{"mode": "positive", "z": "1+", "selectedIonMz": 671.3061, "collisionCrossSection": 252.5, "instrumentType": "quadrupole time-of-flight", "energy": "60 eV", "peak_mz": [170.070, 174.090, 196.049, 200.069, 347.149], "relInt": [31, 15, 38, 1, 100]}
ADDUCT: [2M+Na]+
FORMULA: C18H20N4O2
FRAGMENTS: 347.149 C18H20N4NaO2+; 196.049 C9H7N3NaO+; 174.090 C9H13NNaO+
SMILES: COC(CNC(=O)NCc1cn2ccccc2n1)c1ccccc1
